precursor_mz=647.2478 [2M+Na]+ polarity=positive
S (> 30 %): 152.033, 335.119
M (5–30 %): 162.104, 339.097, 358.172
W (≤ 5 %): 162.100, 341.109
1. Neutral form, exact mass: 312.1285
2. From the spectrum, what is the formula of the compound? C15H18F2N2O3
3. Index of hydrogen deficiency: 7
4. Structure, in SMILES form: CC1c2cc(F)cc(F)c2CCN1C(=O)NCC(C)C(=O)O
5. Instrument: Bruker timsTOF Pro 2
6. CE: 40 eV
7. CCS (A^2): 235.0
